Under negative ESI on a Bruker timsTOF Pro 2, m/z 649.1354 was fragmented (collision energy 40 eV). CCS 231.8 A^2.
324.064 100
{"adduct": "[2M-H]-", "formula": "C15H16ClNO5", "fragments": "324.064 C15H15ClNO5-"}
